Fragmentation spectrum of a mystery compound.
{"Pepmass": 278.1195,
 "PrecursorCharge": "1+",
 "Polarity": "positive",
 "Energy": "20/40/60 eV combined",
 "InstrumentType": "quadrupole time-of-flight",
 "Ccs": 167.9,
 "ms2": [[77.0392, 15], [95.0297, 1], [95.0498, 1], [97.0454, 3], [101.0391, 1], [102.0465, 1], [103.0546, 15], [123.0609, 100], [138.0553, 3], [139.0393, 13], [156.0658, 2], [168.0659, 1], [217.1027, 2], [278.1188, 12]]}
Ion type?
[M+H]+
What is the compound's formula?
C15H16FNO3
Structure, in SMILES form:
Cc1ccc(CNC(=O)c2oc(CO)cc2C)cc1F
